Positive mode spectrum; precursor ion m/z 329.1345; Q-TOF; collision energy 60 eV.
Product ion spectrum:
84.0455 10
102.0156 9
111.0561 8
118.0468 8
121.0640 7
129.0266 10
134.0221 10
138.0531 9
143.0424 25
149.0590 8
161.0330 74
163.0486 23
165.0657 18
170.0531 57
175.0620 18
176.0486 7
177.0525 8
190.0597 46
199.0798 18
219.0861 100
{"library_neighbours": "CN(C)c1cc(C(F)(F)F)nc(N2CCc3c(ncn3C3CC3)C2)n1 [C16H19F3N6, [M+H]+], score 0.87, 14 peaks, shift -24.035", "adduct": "[M+H]+", "formula": "C13H15F3N6O", "fragments": "219.0861 C8H10F3N4+, 190.0597 C7H7F3N3+, 161.0330 C6H4F3N2+, 111.0561 C5H7N2O+", "smiles": "Cc1cc(=O)[nH]c(CNc2nc(N(C)C)cc(C(F)(F)F)n2)n1"}
